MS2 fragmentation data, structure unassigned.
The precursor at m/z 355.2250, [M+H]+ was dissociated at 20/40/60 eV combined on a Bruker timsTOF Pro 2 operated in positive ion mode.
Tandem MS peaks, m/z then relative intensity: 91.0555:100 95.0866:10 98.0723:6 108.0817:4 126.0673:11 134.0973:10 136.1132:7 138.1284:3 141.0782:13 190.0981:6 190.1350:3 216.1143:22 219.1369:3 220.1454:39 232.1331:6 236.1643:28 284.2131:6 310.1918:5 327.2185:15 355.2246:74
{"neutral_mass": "354.2168", "fragments": "232.1331 C12H16N4O+; 136.1132 C9H14N+; 134.0973 C9H12N+; 95.0866 C7H11+; 91.0555 C7H7+", "formula": "C19H26N6O", "rdbe": "10", "smiles": "O=C(Cn1cnnn1)N1CCN(Cc2ccccc2)C2(CCCCC2)C1", "name": "1-{1-benzyl-1,4-diazaspiro[5.5]undecan-4-yl}-2-(1H-1,2,3,4-tetrazol-1-yl)ethan-1-one"}
